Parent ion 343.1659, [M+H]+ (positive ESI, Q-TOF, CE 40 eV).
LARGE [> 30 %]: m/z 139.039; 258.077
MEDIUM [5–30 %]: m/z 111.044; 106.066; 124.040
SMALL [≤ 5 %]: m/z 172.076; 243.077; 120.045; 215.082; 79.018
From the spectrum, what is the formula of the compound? C19H22N2O4
Identify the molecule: methyl 5-({[4-(cyclopentylcarbamoyl)phenyl]amino}methyl)furan-2-carboxylate
SMILES: COC(=O)c1ccc(CNc2ccc(C(=O)NC3CCCC3)cc2)o1
